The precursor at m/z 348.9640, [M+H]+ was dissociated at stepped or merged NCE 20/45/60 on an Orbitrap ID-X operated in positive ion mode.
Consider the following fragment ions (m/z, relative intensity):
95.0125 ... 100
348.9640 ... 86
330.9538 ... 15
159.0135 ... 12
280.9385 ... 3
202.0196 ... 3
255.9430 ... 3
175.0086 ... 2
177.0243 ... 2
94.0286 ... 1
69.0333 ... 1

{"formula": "C14H9BrN2O2S", "smiles": "c1(NC(=O)c2ccco2)nc(-c2ccc(Br)cc2)cs1"}
